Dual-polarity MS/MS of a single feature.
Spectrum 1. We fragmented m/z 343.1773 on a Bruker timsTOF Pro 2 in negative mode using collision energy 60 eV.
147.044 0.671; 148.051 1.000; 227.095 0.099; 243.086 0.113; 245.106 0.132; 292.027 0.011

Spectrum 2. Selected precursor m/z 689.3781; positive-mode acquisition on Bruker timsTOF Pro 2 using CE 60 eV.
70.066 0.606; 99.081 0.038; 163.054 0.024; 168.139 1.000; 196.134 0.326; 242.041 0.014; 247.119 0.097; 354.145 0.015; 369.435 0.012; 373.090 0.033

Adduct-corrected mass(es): 344.1846 from 343.1773 as [M-H]-; 344.1854 from 689.3781 as [2M+H]+.
Formula:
C18H24N4O3
Assign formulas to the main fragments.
from the [M-H]- precursor, 245.106 C12H13N4O2-; 227.095 C12H11N4O-; 148.051 C7H6N3O-
Structure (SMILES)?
CC(C)(C)CC(=O)N1CCCC1C(=O)Nc1ccc2[nH]c(=O)[nH]c2c1
